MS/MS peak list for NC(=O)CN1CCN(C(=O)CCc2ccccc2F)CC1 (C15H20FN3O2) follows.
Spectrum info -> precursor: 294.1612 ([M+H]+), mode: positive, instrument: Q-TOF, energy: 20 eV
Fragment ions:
99.092 12
123.061 8
144.114 100
249.140 16
251.120 3
294.162 37
CCS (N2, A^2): 166.3
